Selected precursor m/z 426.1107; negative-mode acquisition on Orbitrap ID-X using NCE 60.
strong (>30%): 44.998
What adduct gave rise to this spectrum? [M+HCOO]-
Molecular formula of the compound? C17H21Cl2N5O
Enter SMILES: O=C(NCc1cn(CCc2cc(Cl)ccc2Cl)nn1)C1CCNCC1
